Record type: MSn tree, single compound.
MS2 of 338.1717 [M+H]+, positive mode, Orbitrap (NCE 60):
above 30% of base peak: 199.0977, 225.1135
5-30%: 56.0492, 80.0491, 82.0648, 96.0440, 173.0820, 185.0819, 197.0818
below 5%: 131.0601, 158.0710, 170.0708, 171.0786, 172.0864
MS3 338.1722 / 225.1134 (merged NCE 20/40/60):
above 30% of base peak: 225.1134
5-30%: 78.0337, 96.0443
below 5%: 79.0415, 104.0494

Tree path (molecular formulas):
C17H20N7O+, minus C4H7N3O gives C13H13N4+
- Candidate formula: C17H19N7O
- Enter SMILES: Cc1noc(CN2CCN(c3ccc(-c4ccccn4)nn3)CC2)n1
